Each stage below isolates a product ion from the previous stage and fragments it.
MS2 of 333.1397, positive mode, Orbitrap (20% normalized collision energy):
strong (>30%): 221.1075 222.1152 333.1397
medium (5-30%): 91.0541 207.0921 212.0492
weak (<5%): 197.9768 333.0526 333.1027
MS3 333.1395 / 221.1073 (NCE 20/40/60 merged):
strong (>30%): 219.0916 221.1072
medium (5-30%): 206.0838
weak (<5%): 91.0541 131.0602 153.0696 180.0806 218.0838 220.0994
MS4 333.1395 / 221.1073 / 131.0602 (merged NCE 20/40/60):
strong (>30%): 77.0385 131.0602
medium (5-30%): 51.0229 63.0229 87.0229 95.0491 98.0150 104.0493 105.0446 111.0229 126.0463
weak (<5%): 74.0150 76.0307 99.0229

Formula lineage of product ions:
C21H18FN2O+, minus C6H5FO gives C15H13N2+, minus C7H6 gives C8H7N2+
- Adduct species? [M+H]+
- Formula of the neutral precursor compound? C21H17FN2O
- Structure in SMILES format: Fc1ccc(OCc2nc3ccccc3n2Cc2ccccc2)cc1
